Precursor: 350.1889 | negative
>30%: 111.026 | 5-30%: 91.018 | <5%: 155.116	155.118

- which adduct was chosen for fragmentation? [M-H]-
- Possible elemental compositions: C18H26FN3O3 (+1.0 ppm), C15H31Cl2N5 (+1.5 ppm), C26H25N (-7.2 ppm); 31 CHNOPSFCl formulas within 10 ppm
- What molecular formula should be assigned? C18H26FN3O3
- Write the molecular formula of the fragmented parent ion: C18H25FN3O3-
- Identify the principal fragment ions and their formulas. 111.026 C6H4FO-; 91.018 C6H3O-
- What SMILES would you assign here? c1cc(F)ccc1OCC(C)NC(=O)N1CCCC(C(=O)NCC)C1
- Name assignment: N3-ethyl-N1-[1-(4-fluorophenoxy)propan-2-yl]piperidine-1,3-dicarboxamide
- Which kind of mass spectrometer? Bruker timsTOF Pro 2
- Collision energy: 60 eV
- Collision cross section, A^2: 185.9
